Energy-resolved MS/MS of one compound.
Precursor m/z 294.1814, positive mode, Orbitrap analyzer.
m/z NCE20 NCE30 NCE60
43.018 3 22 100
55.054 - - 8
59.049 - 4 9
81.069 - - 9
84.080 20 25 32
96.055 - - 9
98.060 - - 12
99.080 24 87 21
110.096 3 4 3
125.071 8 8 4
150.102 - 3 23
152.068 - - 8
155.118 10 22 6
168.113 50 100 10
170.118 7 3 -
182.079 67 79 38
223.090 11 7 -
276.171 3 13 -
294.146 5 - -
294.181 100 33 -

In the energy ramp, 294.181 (C15H24N3O3+) starts as the base peak and 43.018 (C2H3O+) ends as it.
- Which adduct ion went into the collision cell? [M+H]+
- Molecular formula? C15H23N3O3
- Which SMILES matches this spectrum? C1CCC(c2cc(NC(=O)C3OC(C)CC3C)n[nH]2)CO1
